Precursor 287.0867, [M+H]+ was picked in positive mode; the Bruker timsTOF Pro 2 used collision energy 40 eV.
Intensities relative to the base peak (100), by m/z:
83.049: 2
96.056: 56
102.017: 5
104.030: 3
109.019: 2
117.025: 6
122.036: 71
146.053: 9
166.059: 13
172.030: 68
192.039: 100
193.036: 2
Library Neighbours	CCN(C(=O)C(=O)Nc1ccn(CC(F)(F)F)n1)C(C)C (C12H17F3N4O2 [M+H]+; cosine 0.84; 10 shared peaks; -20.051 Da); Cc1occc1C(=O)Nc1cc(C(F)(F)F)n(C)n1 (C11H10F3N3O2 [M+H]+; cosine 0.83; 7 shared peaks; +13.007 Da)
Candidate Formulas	C20H11FO (+0.1 ppm), C10H9F3N6O (+1.5 ppm), C13H16FO4P (+8.4 ppm); 43 CHNOPSFCl formulas within 10 ppm
Formula	C10H9F3N6O
Fragments	192.039 C6H5F3N3O+; 166.059 C5H7F3N3+; 146.053 C5H6F2N3+; 122.036 C5H4N3O+
Groups	urea, pyrazole, trifluoromethyl
Name	1-(pyridazin-3-yl)-3-[1-(2,2,2-trifluoroethyl)-1H-pyrazol-3-yl]urea
Smiles	O=C(Nc1cccnn1)Nc1ccn(CC(F)(F)F)n1
